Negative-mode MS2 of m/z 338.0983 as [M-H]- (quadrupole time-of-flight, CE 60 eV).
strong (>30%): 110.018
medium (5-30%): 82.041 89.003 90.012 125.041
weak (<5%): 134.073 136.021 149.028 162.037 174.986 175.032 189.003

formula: C15H18FN3O3S
smiles: COc1cc(S(=O)(=O)Nc2ccnn2C(C)C2CC2)ccc1F
